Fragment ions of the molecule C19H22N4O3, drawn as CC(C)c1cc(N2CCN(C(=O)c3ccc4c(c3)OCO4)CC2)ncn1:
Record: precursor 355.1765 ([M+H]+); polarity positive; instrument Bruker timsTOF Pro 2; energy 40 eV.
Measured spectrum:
70.0660:3[C4H8N+] 121.0288:6[C7H5O2+] 149.0238:100[C8H5O3+] 164.1188:7[C9H14N3+] 217.0979:2[C12H13N2O2+] 218.0817:67[C12H12NO3+] 355.1772:31[C19H23N4O3+]
CCS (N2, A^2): 191.2
